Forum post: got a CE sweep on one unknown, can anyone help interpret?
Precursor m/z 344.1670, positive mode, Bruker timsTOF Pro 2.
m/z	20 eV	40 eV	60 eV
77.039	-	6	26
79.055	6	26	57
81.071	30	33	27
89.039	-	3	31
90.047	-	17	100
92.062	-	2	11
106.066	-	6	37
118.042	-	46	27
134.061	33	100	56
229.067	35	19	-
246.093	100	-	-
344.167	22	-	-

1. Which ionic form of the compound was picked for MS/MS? [M+H]+
2. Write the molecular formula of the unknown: C20H22FNO3
3. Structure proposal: O=C(NC(CCO)C1CC1)c1cccc(COc2cccc(F)c2)c1
